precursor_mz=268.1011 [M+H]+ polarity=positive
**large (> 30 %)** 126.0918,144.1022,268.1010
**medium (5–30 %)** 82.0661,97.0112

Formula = C13H17NO3S
Rdbe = 6
Smiles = O=C(O)CCC1CCN(C(=O)Cc2ccsc2)C1
Name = 3-{1-[2-(thiophen-3-yl)acetyl]pyrrolidin-3-yl}propanoic acid
Instrument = Bruker timsTOF Pro 2
Collision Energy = 20 eV
Ccs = 159.8
